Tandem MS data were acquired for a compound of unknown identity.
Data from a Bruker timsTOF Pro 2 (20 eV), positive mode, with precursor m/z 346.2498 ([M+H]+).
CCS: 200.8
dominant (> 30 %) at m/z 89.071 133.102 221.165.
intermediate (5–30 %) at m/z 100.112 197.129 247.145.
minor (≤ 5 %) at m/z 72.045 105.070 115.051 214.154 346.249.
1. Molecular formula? C20H31N3O2
2. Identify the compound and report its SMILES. C1CCC(NC(=O)NCCC(=O)NC(C)c2ccc(CC)cc2)CC1
